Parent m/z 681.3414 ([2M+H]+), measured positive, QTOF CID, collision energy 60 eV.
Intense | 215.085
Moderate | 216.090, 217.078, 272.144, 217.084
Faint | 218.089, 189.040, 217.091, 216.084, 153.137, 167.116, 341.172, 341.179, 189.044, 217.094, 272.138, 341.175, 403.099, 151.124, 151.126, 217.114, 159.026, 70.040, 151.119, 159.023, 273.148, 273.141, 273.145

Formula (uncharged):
C14H24N6O2S
Can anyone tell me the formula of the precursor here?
C28H49N12O4S2+
Assigned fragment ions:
215.085 C9H15N2O2S+
Deduced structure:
c1ncn(CC(C)NS(=O)(=O)c2c(C)nn(CC(C)C)c2C)n1
Structure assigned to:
3,5-dimethyl-1-(2-methylpropyl)-N-[1-(1H-1,2,4-triazol-1-yl)propan-2-yl]-1H-pyrazole-4-sulfonamide
